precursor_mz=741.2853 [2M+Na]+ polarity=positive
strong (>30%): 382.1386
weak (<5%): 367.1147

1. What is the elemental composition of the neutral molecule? C18H21N3O5
2. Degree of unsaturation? 10
3. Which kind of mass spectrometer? Bruker timsTOF Pro 2
4. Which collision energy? 60 eV
5. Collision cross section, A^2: 271.9
